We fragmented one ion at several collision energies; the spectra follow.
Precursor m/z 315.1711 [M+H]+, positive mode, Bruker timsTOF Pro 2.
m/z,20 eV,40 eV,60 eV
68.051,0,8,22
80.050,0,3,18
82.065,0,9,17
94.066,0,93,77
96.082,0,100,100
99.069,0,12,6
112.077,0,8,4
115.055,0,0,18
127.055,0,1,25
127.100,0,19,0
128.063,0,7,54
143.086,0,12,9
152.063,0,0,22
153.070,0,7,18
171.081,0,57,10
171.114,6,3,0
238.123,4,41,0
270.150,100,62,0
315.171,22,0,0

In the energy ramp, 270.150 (C17H20NO2+) starts as the base peak and 96.082 (C6H10N+) ends as it.
Annotated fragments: 270.150 C17H20NO2+, 238.123 C16H16NO+, 171.081 C12H11O+, 153.070 C12H9+, 152.063 C12H8+, 143.086 C11H11+, 128.063 C10H8+, 127.100 C7H13NO+. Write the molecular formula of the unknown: C18H22N2O3. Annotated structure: COC1CC(C(N)=O)N(CCOc2cccc3ccccc23)C1. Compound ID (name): (2S,4S)-4-methoxy-1-[2-(naphthalen-1-yloxy)ethyl]pyrrolidine-2-carboxamide.
